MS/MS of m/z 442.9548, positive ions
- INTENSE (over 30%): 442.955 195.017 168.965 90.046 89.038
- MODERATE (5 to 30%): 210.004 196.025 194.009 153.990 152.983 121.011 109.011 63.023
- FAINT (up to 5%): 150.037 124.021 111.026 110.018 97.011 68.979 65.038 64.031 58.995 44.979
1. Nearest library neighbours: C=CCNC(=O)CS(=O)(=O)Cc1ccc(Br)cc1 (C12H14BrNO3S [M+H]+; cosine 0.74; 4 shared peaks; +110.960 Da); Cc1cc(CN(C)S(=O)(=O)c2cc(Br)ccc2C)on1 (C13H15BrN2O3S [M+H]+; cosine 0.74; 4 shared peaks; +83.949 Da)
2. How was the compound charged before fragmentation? [M+H]+
3. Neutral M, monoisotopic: 441.9479
4. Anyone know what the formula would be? C16H15BrN2O2S3
5. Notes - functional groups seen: sulfonamide; benzene ring; thiophene; thiazole; aryl bromide
6. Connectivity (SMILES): Cc1nc(-c2cc(S(=O)(=O)NCc3ccc(Br)cc3)c(C)s2)cs1
7. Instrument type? Orbitrap ID-X, MSn scans merged into one pseudo-MS2
8. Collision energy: stepped or merged NCE 20/40/45/60
